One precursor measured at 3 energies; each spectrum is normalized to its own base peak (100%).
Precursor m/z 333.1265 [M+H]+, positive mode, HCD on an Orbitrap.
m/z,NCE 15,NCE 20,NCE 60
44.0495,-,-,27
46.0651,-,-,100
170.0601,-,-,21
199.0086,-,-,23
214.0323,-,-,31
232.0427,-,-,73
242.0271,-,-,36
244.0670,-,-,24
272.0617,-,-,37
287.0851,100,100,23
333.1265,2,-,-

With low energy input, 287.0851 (C15H15N2O2S+) is the prominent product ion; with high energy input, 46.0651 (C2H8N+) is.
- Main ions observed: 287.0851 C15H15N2O2S+, 272.0617 C14H12N2O2S+, 244.0670 C13H12N2OS+, 242.0271 C13H8NO2S+, 232.0427 C12H10NO2S+, 214.0323 C12H8NOS+, 46.0651 C2H8N+, 44.0495 C2H6N+
- Molecular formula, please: C17H20N2O3S
- Annotation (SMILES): CCOC(=O)c1c(-c2ccc(OC)cc2)csc1N=CN(C)C
